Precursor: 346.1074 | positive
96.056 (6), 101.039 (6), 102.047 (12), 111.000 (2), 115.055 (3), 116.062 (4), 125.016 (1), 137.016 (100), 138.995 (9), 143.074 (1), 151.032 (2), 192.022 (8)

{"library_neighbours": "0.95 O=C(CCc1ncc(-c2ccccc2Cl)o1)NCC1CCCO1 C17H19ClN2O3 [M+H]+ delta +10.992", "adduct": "[M+H]+", "candidate_formulas": "C21H15NO4 (0.0 ppm), C11H13F2N7O4 (+1.2 ppm), C16H16ClN5O2 (+2.5 ppm), C22H11N5 (-3.8 ppm), C14H12FN7O3 (+4.5 ppm); 79 CHNOPSFCl formulas within 10 ppm", "formula": "C16H16ClN5O2", "smiles": "c1(-c2ccc(Cl)cc2)cnc(CCC(=O)NC(C)c2nc[nH]n2)o1", "instrument": "Bruker timsTOF Pro 2", "collision_energy": "60 eV", "ccs": "188.7"}
